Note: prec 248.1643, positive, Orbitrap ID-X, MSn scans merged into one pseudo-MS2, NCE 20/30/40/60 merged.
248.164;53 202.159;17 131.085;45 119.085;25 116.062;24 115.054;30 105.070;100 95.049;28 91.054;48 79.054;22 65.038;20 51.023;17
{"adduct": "[M+H]+", "neutral_mass": "247.1572", "formula": "C15H21NO2", "diagnostic_ions": "91.054 = benzyl/tropylium", "smiles": "Cc1ccc(C2C(C)CCCN2CC(=O)O)cc1"}
